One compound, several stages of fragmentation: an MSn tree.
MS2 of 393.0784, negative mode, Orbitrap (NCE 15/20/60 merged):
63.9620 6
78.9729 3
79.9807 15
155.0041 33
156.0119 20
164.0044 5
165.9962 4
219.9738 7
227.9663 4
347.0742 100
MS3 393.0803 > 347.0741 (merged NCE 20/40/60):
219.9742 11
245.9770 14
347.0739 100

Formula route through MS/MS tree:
C14H21N2O7S2- -(CH2O2)-> C13H19N2O5S2-
Q: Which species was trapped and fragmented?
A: [M+HCOO]-
Q: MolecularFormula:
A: C13H20N2O5S2
Q: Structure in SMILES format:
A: COC1CC(NS(=O)(=O)c2cccc(S(N)(=O)=O)c2)C1(C)C
